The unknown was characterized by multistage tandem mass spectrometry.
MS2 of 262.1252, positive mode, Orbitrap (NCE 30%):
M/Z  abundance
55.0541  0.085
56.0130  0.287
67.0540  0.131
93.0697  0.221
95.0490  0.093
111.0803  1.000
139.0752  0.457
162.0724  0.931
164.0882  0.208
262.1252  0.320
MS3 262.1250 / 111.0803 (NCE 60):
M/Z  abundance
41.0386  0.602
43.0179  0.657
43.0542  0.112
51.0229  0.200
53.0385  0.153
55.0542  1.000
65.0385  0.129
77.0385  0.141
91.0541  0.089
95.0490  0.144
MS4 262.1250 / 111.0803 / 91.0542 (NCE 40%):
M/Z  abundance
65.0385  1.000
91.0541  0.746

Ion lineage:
C12H18F2NO3+, minus C5H7F2NO2 gives C7H11O+, minus H4O gives C7H7+
The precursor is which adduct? [M+H]+
Chemical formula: C12H17F2NO3
Molecular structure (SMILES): CC1(C)OCC2CC21C(=O)N1CC(OC(F)F)C1
